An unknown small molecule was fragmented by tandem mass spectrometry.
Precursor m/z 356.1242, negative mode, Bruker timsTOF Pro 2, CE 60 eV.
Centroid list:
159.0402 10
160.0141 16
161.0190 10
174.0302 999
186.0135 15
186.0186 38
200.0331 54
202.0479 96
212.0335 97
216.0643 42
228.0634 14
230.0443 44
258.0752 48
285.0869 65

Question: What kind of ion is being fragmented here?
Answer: [M-H]-
Question: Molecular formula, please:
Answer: C16H18F3N3O3
Question: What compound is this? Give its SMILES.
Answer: CCc1nnc(C2CN(Cc3cc(O)cc(C(F)(F)F)c3)CCO2)o1
Question: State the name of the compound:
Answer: 3-{[2-(5-ethyl-1,3,4-oxadiazol-2-yl)morpholin-4-yl]methyl}-5-(trifluoromethyl)phenol
